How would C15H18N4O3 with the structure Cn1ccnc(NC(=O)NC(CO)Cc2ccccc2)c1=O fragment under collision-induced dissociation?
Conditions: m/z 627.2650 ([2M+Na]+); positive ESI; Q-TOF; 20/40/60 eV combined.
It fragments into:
148.0491 (224) (C5H7N3NaO+)
174.0290 (163) (C8H4N3O2+)
174.0901 (192) (C9H13NNaO+)
325.1272 (999) (C15H18N4NaO3+)
Collision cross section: 250.6
